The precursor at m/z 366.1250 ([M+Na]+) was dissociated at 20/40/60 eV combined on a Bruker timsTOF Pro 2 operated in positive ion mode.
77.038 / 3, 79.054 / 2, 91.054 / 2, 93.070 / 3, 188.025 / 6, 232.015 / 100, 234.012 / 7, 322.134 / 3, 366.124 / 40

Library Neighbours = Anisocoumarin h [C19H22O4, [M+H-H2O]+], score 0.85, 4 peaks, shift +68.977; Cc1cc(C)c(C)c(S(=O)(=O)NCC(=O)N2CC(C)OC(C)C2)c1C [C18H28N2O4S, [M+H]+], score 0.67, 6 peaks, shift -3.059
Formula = C18H21N3O2S
Smiles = Cn1cc(-c2nc(C(=O)OCC3=CCC4CC3C4(C)C)cs2)cn1
